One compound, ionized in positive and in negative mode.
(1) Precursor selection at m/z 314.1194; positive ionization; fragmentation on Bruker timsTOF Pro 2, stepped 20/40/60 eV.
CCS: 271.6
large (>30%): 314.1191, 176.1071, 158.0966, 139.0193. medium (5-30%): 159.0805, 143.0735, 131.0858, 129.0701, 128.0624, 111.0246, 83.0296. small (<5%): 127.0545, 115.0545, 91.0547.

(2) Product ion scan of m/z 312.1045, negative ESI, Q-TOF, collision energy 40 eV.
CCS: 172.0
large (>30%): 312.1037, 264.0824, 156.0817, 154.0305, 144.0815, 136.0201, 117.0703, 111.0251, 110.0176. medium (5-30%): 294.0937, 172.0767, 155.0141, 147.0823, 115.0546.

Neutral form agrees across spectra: 313.1121 from 314.1194 as [M+H]+, 313.1118 from 312.1045 as [M-H]-.
1. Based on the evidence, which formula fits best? C18H16FNO3
2. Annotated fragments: from the [M-H]- precursor, 156.0817 C11H10N-, 154.0305 C7H5FNO2-, 144.0815 C10H10N-, 136.0201 C7H3FNO-, 111.0251 C6H4FO-
3. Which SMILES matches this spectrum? O=C(c1ccc(F)cc1O)N1CCC2(C1)OCc1ccccc12
